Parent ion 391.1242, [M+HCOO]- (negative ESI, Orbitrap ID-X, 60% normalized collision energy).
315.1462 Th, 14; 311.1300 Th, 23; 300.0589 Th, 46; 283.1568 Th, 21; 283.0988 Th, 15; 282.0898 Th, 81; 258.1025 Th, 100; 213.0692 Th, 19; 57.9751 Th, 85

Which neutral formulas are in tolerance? C14H17F3N4O3 (+2.1 ppm), C20H18N4S (+2.3 ppm), C19H23ClN2S (-3.0 ppm), C12H22N6O2S2 (+4.1 ppm), C16H18N4O5 (-5.0 ppm); 38 CHNOPSFCl formulas within 5 ppm. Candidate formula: C20H18N4S. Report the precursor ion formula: C21H19N4O2S-. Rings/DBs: 14. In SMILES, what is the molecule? CCNC(=S)Nc1ccc(-c2nccc3c2[nH]c2ccccc23)cc1. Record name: N-[4-(9H-beta-carbolin-1-yl)phenyl]-N'-ethylthiourea.
